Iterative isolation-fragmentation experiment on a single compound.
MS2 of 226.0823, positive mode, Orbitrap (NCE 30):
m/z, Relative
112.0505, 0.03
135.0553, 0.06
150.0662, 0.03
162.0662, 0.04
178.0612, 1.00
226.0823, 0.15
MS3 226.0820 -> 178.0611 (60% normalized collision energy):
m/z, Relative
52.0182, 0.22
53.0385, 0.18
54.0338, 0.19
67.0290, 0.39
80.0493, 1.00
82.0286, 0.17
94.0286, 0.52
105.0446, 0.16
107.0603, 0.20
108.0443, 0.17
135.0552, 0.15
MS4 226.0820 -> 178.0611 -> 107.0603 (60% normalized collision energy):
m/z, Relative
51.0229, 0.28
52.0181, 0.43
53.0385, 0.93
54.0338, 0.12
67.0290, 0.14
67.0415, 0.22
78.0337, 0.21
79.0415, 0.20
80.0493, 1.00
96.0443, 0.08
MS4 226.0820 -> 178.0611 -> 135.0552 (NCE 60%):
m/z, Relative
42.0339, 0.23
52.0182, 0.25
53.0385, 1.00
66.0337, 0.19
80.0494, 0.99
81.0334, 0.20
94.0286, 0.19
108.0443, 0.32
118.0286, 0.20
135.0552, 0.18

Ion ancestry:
C9H12N3O4+ -(CH4O2)-> C8H8N3O2+ -(CHNO)-> C7H7N2O+
Precursor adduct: [M+H]+. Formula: C9H11N3O4. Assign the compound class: Organooxygen compounds / Ethers. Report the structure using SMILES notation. N=c1ccn2c(n1)OC1C(O)C(CO)OC12.
